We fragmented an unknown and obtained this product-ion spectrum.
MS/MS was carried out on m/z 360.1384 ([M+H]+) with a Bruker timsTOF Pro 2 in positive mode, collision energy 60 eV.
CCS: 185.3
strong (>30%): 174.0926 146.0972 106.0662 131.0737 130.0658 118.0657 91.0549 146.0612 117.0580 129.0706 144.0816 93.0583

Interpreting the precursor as [M+H]+ gives M = 360.1384 - 1.0073, i.e. 359.1311 Da.
Mass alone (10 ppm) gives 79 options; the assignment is C18H21N3O3S, error +2.1 ppm, RDBE 10.
Taking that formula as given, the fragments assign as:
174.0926 C11H12NO+, loss of C7H10N2O2S
146.0972 C10H12N+, loss of C8H10N2O3S
131.0737 C9H9N+, loss of C9H13N2O3S
130.0658 C9H8N+, loss of C9H14N2O3S
106.0662 C7H8N+, loss of C11H14N2O3S
Putative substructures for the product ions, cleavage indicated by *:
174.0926 *c1ccc(N2CCCC2=O)cc1C
106.0662 *CCc1ccccn1
The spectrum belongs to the C18H21N3O3S compound Cc1cc(N2CCCC2=O)ccc1S(=O)(=O)NCCc1ccccn1.
